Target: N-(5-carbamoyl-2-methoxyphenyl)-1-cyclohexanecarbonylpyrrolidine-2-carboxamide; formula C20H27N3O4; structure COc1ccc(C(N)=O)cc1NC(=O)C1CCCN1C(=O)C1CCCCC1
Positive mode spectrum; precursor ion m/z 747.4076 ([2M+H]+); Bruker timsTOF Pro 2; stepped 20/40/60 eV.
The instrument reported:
# m/e	int	Ion
70.0661	7	C4H8N+
180.1390	39	C11H18NO+
208.1338	100	C12H18NO2+
374.2078	54	C20H28N3O4+
CCS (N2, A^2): 282.3
